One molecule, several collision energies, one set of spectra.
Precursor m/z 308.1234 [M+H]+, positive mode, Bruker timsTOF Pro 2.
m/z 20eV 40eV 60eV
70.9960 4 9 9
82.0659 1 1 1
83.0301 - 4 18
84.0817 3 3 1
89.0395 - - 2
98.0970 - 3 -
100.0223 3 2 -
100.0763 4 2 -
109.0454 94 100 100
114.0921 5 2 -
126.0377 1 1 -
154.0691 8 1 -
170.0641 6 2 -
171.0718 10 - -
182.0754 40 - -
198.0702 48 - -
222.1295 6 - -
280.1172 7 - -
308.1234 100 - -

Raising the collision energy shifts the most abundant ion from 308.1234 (C15H19FN3OS+) to 109.0454 (C7H6F+).
Question: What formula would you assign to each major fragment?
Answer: 198.0702 C8H12N3OS+; 109.0454 C7H6F+
Question: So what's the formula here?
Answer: C15H18FN3OS
Question: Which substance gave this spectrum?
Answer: 4-[(4-fluorophenyl)methoxy]-1-[(1,2,3-thiadiazol-4-yl)methyl]piperidine
Question: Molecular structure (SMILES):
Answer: c1cc(F)ccc1COC1CCN(Cc2csnn2)CC1
